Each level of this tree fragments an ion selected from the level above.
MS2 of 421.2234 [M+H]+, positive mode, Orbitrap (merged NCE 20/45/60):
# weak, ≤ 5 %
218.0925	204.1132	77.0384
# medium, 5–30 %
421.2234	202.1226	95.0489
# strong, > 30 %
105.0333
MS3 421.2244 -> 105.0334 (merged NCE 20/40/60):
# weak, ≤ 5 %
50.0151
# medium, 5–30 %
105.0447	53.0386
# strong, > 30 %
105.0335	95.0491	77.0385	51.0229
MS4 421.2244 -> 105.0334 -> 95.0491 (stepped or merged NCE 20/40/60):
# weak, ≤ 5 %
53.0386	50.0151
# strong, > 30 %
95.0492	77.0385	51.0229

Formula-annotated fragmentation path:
C24H29N4O3+ -(C17H24N4O2)-> C7H5O+
Formula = C24H28N4O3
Smiles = COCCn1c(NC(=O)C2(C)CCCN(C(=O)c3ccccc3)C2)nc2ccccc21
